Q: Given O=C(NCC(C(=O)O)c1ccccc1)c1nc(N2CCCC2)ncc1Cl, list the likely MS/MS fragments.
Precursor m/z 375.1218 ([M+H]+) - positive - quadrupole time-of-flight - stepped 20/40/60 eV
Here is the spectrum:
masses: [77.0395, 103.0548, 112.9906, 128.0015, 131.0497, 140.0015, 154.0174, 182.0487, 210.0439, 239.0701, 329.1168, 375.1227]
heights: [5, 49, 6, 6, 7, 31, 5, 79, 4, 10, 4, 100]
ann: ["C6H5+", "C8H7+", "C4H2ClN2+", "C4H3ClN3+", "C9H7O+", "C5H3ClN3+", "C6H5ClN3+", "C8H9ClN3+", "C9H9ClN3O+", null, "C17H18ClN4O+", "C18H20ClN4O3+"]
Collision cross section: 190.8
